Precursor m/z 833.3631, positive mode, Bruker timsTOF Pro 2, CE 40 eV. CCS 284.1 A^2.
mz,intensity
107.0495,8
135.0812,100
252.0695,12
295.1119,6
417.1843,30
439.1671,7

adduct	[2M+H]+
formula	C22H28N2O4S
diagnostic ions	107.0495 = hydroxybenzyl
smiles	CCOc1ccc(CN(C)C(=O)c2cc(S(=O)(=O)N3CCCC3)ccc2C)cc1
